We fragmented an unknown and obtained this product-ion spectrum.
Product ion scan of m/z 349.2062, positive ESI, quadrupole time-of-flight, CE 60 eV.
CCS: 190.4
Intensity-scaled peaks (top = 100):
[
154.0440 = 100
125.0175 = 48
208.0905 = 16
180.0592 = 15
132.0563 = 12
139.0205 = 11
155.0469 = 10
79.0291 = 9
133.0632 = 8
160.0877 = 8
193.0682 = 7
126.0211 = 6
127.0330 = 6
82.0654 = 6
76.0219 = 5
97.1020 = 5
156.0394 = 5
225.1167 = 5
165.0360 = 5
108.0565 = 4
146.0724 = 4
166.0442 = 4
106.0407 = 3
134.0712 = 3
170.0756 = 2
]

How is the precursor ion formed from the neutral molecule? [M+H]+. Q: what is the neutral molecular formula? C18H28N4OS. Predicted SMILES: c1(SC)ccc(N2CCC(NC(=O)CC3CCCCC3)CC2)nn1.
